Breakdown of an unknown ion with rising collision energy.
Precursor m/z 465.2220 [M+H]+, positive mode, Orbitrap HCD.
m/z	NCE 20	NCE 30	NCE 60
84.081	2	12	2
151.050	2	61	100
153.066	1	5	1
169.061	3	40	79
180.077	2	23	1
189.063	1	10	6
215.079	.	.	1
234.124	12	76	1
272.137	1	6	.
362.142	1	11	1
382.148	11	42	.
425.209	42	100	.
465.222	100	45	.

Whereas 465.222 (C22H28F3N6O2+) is the most intense fragment under gentle conditions, 151.050 (C7H7N2O2+) prevails under harsh ones.
Fragments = 425.209 C22H26FN6O2+; 234.124 C12H16N3O2+; 180.077 C8H10N3O2+; 151.050 C7H7N2O2+; 84.081 C5H10N+
Formula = C22H27F3N6O2
Smiles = C1CN(C(=O)c2cc3n(n2)CCCO3)CCC1N1CCN(c2ccc(C(F)(F)F)cn2)CC1
